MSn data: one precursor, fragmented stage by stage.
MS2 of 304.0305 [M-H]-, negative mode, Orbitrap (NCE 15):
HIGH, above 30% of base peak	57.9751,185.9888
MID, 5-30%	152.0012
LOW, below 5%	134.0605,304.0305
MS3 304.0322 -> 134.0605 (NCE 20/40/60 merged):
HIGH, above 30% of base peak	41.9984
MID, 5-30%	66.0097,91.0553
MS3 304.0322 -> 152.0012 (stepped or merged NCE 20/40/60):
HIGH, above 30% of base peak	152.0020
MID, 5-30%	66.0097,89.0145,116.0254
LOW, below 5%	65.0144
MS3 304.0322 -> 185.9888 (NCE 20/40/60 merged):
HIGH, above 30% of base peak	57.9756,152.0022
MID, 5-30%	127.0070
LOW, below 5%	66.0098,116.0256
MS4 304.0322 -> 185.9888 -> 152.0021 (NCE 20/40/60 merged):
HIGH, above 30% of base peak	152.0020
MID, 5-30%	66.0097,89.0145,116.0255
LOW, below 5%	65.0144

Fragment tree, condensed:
C14H11ClN3OS- -(C6H3ClN2S)-> C8H8NO-
C14H11ClN3OS- -(C8H6O)-> C6H5ClN3S- -(H2S)-> C6H3ClN3-
1. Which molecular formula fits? C14H12ClN3OS
2. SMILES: N(C(=S)NC(=O)Cc1ccccc1)c1ccc(Cl)cn1
3. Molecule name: N-(5-chloro-2-pyridinyl)-N'-(phenylacetyl)thiourea
